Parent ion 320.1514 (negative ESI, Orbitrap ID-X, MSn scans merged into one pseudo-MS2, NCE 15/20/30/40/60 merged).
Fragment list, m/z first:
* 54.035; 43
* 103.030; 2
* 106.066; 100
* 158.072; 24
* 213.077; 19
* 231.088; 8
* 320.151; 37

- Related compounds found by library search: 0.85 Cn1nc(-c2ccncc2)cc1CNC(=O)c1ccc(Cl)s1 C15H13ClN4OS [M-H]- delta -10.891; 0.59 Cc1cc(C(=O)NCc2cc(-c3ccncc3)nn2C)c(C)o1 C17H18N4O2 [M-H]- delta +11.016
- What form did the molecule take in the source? [M-H]-
- What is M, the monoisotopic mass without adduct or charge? 321.1590
- What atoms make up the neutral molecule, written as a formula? C18H19N5O
- What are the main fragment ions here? 213.077 C11H9N4O-, 158.072 C9H8N3-, 106.066 C7H8N-
- Elucidated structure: Cc1ccccc1NC(=O)NCc1cc(-c2ccncc2)nn1C
